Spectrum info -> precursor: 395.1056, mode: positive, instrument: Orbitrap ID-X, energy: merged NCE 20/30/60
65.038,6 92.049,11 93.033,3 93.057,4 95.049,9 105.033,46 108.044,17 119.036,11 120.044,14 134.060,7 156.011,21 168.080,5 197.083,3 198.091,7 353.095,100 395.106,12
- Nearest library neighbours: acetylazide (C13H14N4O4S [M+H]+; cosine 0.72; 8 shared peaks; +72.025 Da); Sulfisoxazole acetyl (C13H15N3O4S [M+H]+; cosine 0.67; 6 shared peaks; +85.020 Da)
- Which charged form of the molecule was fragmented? [M+H]+
- Elemental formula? C21H18N2O4S
- Peak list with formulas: 353.095 C19H17N2O3S+, 156.011 C6H6NO2S+, 120.044 C7H6NO+, 105.033 C7H5O+, 92.049 C6H6N+
- Best-matching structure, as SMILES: CC(=O)Nc1ccc(S(=O)(=O)Nc2ccc(C(=O)c3ccccc3)cc2)cc1
